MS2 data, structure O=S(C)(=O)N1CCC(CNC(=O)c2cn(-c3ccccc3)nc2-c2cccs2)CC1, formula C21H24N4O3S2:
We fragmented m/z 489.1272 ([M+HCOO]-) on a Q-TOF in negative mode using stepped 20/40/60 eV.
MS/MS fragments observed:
443.1227 100 C21H23N4O3S2-
225.0499 59 C13H9N2S-
445.1211 9
489.1276 8
174.0596 4 C7H12NO2S-
217.0652 4 C8H13N2O3S-
189.0704 4 C7H13N2O2S-
78.9865 2 CH3O2S-
CCS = 219.6
